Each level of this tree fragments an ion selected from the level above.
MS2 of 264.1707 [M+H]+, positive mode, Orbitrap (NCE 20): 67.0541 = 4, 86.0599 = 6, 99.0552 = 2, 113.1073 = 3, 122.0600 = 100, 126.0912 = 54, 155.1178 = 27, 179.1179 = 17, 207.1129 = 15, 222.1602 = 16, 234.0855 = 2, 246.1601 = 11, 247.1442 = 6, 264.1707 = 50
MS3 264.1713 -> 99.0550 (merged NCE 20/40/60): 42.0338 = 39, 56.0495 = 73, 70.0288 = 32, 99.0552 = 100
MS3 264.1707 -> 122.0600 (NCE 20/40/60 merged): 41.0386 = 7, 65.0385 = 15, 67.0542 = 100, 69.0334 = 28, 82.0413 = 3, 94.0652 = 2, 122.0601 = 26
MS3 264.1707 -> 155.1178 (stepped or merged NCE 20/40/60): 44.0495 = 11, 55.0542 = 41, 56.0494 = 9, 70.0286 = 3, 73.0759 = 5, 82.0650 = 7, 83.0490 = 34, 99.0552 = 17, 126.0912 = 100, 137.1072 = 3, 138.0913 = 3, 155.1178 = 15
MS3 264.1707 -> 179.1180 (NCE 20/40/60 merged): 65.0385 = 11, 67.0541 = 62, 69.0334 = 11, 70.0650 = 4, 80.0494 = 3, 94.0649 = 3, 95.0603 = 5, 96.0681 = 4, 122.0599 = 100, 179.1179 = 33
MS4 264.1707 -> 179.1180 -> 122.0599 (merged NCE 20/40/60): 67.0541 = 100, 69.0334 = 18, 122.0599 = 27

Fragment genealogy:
C14H22N3O2+ -(C10H15NO)-> C4H7N2O+
C14H22N3O2+ -(C7H14N2O)-> C7H8NO+
C14H22N3O2+ -(C6H7NO)-> C8H15N2O+
C14H22N3O2+ -(C4H7NO)-> C10H15N2O+ -(C3H7N)-> C7H8NO+
FORMULA: C14H21N3O2
SMILES: CC1(C)CC(=O)NCCN1Cc1ncc(C2CC2)o1
